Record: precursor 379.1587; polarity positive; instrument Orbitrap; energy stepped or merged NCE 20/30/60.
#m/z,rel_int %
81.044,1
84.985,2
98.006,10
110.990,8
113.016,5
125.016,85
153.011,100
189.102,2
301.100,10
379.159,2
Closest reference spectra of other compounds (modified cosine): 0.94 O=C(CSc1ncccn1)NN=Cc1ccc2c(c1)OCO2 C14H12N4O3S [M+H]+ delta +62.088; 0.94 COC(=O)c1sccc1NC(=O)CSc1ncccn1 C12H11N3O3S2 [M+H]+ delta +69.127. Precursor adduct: [M+H]+. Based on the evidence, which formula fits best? C21H22N4OS. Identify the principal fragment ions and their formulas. 153.011 C6H5N2OS+; 125.016 C5H5N2S+; 113.016 C4H5N2S+. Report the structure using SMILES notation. c1ccnc(SCC(=O)Nc2c(C#N)c3c(c4c2CCCC4)CCCC3)n1.
